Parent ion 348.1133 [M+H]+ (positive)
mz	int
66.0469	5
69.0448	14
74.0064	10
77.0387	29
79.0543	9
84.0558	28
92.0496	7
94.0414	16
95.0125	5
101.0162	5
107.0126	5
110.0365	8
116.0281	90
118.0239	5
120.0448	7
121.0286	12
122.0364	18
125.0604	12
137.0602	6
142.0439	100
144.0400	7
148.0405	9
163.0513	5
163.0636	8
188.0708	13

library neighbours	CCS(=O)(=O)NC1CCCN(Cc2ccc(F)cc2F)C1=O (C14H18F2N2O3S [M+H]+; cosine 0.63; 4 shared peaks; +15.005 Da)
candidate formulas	C15H17N5O3S (+2.3 ppm), C12H16ClF2N7O (-3.7 ppm), C11H23ClFN3O4S (-6.2 ppm), C8H17F3N7O3P (-6.4 ppm), C17H18ClN3O3 (+6.8 ppm); 81 CHNOPSFCl formulas within 10 ppm
formula	C15H17N5O3S
smiles	COc1ccc(-c2noc(C(C)Sc3nncn3C)n2)cc1OC
instrument	Bruker timsTOF Pro 2
collision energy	60 eV
ccs	184.1
